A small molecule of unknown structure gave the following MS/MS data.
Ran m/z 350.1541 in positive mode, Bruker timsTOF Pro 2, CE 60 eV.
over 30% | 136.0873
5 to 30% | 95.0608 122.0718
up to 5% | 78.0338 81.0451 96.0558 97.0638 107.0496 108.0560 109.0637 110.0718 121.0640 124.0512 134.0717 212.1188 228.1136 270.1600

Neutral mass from [M+H]+: 350.1541 - 1.0073 = 349.1468 Da.
Taking C17H23N3O3S from the 60 candidates at 10 ppm (+2.3 ppm error, RDBE 8).
Which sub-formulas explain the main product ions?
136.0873 C7H10N3+, loss of C10H14O3S
122.0718 C6H8N3+, loss of C11H16O3S
110.0718 C5H8N3+, loss of C12H16O3S
Spectrum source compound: CC(C)(C)c1ccc(OCc2nnc3n2CCS(=O)(=O)CC3)cc1, C17H23N3O3S.
